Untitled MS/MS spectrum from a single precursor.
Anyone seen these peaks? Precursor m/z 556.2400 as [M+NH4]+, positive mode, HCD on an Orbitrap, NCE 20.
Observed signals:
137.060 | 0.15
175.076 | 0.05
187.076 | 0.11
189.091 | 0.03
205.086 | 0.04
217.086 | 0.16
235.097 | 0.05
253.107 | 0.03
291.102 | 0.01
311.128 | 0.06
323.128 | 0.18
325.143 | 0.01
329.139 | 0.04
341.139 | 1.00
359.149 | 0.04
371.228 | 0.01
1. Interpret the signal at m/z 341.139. C20H21O5+
2. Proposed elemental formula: C26H34O12
3. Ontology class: Lignans, neolignans and related compounds / Lignan glycosides
4. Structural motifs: phenol; alcohol; methoxy; glycoside; benzene ring
5. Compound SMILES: COc1cc2c(cc1O)C(c1ccc(OC3OC(CO)C(O)C(O)C3O)c(OC)c1)C(CO)C(O)(CO)C2
6. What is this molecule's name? (+)-Cycloolivil glucoside
7. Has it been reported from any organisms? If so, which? Stereospermum cylindricum
